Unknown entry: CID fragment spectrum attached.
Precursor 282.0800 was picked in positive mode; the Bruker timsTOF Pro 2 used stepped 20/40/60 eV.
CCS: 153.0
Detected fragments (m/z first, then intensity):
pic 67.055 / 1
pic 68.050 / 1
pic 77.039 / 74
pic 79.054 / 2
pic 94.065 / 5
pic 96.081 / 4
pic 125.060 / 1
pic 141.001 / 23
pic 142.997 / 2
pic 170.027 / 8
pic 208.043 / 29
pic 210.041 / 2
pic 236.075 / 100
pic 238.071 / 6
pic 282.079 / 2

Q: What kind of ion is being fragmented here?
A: [M+H]+
Q: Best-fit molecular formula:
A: C13H15NO4S
Q: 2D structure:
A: O=C(O)C1C2CCC(C2)N1S(=O)(=O)c1ccccc1
